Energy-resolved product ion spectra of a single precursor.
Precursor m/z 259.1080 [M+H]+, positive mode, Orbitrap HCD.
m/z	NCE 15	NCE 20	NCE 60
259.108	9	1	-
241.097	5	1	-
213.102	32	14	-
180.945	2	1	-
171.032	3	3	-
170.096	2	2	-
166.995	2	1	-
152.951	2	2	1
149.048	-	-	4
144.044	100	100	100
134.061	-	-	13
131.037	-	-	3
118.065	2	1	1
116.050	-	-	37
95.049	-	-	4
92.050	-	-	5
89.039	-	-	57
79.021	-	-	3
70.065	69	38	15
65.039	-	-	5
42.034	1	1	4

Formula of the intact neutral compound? C14H14N2O3. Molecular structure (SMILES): O=C(NC1(C(=O)O)CCC1)c1cc2ccccc2[nH]1.
